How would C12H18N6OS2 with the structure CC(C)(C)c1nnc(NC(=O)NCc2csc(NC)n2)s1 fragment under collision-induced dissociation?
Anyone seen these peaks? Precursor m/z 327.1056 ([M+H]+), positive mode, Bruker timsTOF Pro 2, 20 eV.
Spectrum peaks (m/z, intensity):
strong (>30%): 144.0598 [C5H10N3S+] 127.0331 [C5H7N2S+] 184.0548 [C7H10N3OS+] 170.0388 [C6H8N3OS+]
medium (5-30%): 158.0755 [C6H12N3S+] 327.1057 [C12H19N6OS2+]
weak (<5%): 172.0350 129.0290 186.0499 97.0405
Ion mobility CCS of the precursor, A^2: 179.9
